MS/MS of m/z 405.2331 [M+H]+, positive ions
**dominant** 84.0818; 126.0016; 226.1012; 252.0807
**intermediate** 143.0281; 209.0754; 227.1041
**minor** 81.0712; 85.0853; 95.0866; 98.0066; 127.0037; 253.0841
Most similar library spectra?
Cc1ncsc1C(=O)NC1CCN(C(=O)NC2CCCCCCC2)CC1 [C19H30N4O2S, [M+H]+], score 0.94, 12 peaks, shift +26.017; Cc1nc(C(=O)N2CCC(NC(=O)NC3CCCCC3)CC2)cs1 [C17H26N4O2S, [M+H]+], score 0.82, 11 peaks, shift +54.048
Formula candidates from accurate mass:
C21H32N4O2S (+3.0 ppm), C13H28N10O5 (+3.5 ppm), C14H35ClFN6O2P (+6.6 ppm); 74 CHNOPSFCl formulas within 10 ppm
Formula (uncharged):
C21H32N4O2S
Hallmark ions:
84.0818 = tetrahydropyridinium (piperidine type)
Molecular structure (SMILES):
Cc1ncsc1C(=O)NC1CCN(C(=O)NC2CCC3CCCCC3C2)CC1
MS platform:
Bruker timsTOF Pro 2
CE:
40 eV
CCS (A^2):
203.0
